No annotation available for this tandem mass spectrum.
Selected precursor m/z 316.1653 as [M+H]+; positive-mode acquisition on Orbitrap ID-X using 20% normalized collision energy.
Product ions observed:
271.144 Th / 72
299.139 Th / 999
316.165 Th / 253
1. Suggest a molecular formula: C17H21N3O3
2. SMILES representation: NC(=O)C1CCN(C2CC(=O)N(Cc3ccccc3)C2=O)CC1
